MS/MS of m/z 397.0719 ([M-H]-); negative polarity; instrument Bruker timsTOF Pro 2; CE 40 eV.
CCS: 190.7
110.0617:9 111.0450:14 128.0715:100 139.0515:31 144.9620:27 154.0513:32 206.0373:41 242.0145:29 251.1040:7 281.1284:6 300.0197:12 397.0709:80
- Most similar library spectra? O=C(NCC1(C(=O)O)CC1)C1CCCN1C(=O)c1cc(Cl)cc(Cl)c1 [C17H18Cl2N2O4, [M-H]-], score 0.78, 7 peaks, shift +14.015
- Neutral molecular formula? C18H20Cl2N2O4
- Candidate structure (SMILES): C(=O)(O)C1CCC(NC(=O)C2CCCN2C(=O)c2cc(Cl)cc(Cl)c2)C1
